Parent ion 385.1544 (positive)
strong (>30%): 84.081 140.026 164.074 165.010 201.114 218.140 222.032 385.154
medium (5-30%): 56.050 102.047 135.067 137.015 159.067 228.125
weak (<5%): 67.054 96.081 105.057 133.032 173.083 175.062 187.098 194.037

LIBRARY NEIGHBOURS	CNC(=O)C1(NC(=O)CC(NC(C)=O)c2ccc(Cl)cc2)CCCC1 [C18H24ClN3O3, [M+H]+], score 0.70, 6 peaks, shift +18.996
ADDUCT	[M+H]+
CANDIDATE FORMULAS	C11H23Cl2FN10 (+0.8 ppm), C19H21ClN6O (+1.5 ppm), C19H29ClN2S2 (+2.7 ppm), C9H18F6N8O2 (+3.7 ppm), C17H31ClFO2PS (+4.2 ppm); 58 CHNOPSFCl formulas within 5 ppm
FORMULA	C19H21ClN6O
DIAGNOSTIC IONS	84.081 = tetrahydropyridinium (piperidine type)
RDBE	12
SMILES	O=C(CNc1cccc(Cl)c1)NC1CCCN(c2ncnc3[nH]ccc23)C1
NAME	BTK IN-1
INSTRUMENT	Orbitrap ID-X
COLLISION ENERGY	stepped or merged NCE 20/45/60
